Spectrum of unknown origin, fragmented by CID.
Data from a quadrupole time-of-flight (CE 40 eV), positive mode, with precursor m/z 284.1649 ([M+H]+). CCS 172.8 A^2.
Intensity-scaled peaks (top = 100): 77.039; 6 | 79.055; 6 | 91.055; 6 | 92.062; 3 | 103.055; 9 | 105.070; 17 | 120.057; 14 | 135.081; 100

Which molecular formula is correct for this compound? C18H21NO2
Assigned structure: c1cc(C)c(OC)cc1CNC1COc2ccccc2C1
